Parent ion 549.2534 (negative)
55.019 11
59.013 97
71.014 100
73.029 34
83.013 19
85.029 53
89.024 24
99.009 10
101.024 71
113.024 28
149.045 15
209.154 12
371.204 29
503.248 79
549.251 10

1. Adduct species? [M+HCOO]-
2. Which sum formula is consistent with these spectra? C24H40O11
3. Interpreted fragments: 503.248 C24H39O11-; 71.014 C3H3O2-; 59.013 C2H3O2-
4. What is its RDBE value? 5
5. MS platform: Orbitrap ID-X
6. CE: NCE 15/20/60 merged
